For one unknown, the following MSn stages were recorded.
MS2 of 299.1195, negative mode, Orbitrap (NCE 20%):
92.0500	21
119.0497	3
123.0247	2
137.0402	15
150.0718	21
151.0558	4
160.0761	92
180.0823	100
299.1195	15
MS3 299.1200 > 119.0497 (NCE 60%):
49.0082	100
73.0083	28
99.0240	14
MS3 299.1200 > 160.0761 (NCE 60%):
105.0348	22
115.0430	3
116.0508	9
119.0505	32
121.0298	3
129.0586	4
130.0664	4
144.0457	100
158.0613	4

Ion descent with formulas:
C17H16FN2O2- -(C9H9FN2O)-> C8H7O-
C17H16FN2O2- -(C7H6FNO)-> C10H10NO-
Q: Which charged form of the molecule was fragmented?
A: [M-H]-
Q: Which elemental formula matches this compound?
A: C17H17FN2O2
Q: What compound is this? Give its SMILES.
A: O=C(Nc1ccccc1)N1CCOC(c2ccc(F)cc2)C1
